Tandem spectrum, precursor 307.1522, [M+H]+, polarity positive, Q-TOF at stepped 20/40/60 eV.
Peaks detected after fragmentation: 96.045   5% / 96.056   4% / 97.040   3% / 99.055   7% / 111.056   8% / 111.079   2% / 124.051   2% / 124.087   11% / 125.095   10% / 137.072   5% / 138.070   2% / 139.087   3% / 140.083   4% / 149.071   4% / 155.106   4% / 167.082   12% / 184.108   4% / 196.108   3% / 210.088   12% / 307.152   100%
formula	C13H18N6O3
smiles	CCn1nncc1C(=O)NC1COCC1Oc1cnn(C)c1
